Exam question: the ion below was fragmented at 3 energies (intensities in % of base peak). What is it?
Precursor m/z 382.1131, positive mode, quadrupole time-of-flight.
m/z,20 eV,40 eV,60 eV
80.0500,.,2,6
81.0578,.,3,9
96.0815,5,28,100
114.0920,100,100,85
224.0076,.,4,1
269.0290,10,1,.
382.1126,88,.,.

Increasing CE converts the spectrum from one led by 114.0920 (C6H12NO+) to one led by 96.0815 (C6H10N+).
Q: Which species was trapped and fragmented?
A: [M+H]+
Q: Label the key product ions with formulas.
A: 114.0920 C6H12NO+; 96.0815 C6H10N+
Q: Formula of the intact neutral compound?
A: C17H24BrN3O2
Q: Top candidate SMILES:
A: CN1CC(O)CC1(C)C(=O)NC1CCN(c2ccccc2Br)C1
